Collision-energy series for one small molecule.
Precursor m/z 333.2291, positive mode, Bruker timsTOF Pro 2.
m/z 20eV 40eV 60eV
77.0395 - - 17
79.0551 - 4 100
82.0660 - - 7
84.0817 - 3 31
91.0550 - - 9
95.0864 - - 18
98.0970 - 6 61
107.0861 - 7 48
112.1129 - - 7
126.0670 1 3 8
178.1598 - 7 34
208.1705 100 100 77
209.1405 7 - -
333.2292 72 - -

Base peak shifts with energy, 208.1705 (C13H22NO+) first, then 79.0551 (C6H7+) at the top of the ramp.
ADDUCT: [M+H]+
FRAGMENTS: 208.1705 C13H22NO+; 178.1598 C12H20N+; 107.0861 C8H11+; 98.0970 C6H12N+; 95.0864 C7H11+; 84.0817 C5H10N+; 79.0551 C6H7+; 77.0395 C6H5+
FORMULA: C18H28N4O2
SMILES: C1C2CCC(C2)C12CN(Cc1nnc3n1CCOC3)CC(C)(C)O2
